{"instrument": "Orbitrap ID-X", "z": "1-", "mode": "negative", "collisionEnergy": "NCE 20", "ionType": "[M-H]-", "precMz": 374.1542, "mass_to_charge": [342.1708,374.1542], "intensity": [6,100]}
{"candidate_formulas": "C19H25N3O3S (-0.5 ppm), C17H19F2N7O (-1.2 ppm), C15H29F3NO2PS (+1.6 ppm), C12H22FN9O2S (+3.6 ppm); 42 CHNOPSFCl formulas within 5 ppm", "formula": "C19H25N3O3S", "precursor_ion": "C19H24N3O3S-"}
